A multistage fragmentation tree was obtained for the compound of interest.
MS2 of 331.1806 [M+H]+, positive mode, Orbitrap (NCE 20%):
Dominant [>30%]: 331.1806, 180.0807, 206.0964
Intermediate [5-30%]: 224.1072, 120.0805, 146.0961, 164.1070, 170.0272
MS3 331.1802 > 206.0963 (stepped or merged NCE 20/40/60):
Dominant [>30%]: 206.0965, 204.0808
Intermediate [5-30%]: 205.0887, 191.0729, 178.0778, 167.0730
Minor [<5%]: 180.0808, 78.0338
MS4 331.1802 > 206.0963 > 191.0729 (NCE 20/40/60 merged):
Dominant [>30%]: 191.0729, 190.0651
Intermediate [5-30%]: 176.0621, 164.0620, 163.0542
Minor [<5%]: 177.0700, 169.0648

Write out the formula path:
C22H23N2O+ -(C7H11NO)-> C15H12N+ -(CH3)-> C14H9N+
1. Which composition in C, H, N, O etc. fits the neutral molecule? C22H22N2O
2. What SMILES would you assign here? c1cccc2c3ccccc3n(CC(O)CNc3ccc(C)cc3)c12
3. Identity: 1-(9H-carbazol-9-yl)-3-[(4-methylphenyl)amino]propan-2-ol
